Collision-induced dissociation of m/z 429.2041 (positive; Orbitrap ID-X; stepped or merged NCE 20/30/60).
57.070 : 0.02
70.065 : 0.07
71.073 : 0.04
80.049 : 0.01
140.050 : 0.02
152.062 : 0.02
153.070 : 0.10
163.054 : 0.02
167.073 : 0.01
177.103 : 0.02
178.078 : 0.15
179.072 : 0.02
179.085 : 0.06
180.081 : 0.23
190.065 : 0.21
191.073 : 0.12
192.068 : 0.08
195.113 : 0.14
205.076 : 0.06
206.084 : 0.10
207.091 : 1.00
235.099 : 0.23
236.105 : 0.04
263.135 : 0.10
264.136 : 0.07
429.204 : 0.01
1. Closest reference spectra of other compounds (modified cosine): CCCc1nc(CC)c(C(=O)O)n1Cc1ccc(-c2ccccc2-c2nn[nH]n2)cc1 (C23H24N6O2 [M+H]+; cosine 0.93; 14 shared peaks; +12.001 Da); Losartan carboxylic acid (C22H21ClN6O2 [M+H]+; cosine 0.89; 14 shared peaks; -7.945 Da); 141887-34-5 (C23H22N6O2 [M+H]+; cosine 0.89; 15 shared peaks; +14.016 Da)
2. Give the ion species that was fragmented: [M+H-H2O]+
3. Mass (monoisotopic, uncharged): 446.2066
4. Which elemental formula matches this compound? C24H26N6O3
5. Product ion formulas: 207.091 C14H11N2+; 206.084 C14H10N2+; 195.113 C10H15N2O2+
6. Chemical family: Benzenoids > Benzene and substituted derivatives > Biphenyls and derivatives
7. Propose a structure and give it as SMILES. CCCc1nc(C(C)(C)O)c(C(=O)O)n1Cc1ccc(-c2ccccc2-c2nn[nH]n2)cc1
8. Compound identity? Olmesartan
